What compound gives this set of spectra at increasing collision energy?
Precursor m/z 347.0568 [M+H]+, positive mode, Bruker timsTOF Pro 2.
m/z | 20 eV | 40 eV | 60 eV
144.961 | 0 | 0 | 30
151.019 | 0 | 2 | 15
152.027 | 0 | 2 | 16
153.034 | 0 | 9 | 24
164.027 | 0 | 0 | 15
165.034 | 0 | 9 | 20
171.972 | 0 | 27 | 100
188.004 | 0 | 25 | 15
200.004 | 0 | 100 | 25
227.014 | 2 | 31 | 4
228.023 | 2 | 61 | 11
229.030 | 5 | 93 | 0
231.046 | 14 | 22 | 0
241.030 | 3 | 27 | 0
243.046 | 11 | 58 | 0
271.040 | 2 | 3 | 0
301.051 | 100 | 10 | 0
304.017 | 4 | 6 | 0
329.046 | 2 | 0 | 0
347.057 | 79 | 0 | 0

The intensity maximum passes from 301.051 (C13H15Cl2N2O2+) at low energy to 171.972 (C7H4Cl2N+) at high energy.
FRAGMENTS: 301.051 C13H15Cl2N2O2+; 243.046 C11H13Cl2N2+; 241.030 C11H11Cl2N2+; 231.046 C10H13Cl2N2+; 229.030 C10H11Cl2N2+; 227.014 C10H9Cl2N2+; 200.004 C9H8Cl2N+; 188.004 C8H8Cl2N+
FORMULA: C14H16Cl2N2O4
SMILES: O=C(O)COCC(=O)N1CCN(c2ccc(Cl)c(Cl)c2)CC1
